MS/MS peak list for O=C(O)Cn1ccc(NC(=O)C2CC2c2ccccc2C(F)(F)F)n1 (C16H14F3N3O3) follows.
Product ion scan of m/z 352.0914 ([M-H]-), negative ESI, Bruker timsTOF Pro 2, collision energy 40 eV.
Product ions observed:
30-100%:
228.064 [C11H9F3NO-]
5-30%:
140.051 145.027 [C7H4F3-] 168.045 211.038 [C11H6F3O-]
0-5%:
68.995 [CF3-] 165.052 [C10H7F2-] 185.058 [C10H8F3-] 188.052 [C11H7FNO-]
Ion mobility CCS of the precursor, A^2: 175.4
